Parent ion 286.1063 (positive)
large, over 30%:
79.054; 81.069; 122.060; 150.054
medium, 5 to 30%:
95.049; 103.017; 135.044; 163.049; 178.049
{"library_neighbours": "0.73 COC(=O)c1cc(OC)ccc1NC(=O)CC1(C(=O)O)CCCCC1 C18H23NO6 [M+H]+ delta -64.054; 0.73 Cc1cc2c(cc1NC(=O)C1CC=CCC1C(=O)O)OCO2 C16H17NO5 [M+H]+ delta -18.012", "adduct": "[M+H-H2O]+", "formula": "C16H17NO5", "smiles": "c1(NC(=O)C2CC=CCC2C(=O)O)ccc(C(=O)OC)cc1", "instrument": "Orbitrap ID-X", "collision_energy": "NCE 60"}
